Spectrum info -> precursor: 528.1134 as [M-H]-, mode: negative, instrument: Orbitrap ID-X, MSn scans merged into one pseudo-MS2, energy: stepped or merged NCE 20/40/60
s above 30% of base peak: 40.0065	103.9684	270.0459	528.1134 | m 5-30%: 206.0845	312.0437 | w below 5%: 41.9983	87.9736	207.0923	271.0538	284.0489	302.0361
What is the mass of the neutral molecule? 529.1227
Empirical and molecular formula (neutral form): C29H24ClN3O3S
Annotated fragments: 103.9684 CN2O2S-; 41.9983 CNO-; 40.0065 CN2-
Loss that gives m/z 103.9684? C28H23ClNO
Signature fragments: 41.9983 = cyanate
Moieties: amide, nitrile, sulfonamide, benzene ring, aryl chloride
What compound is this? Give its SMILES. Cc1ccc(CN(Cc2ccc(-c3ccccc3S(=O)(=O)NC#N)cc2)C(=O)c2ccccc2Cl)cc1
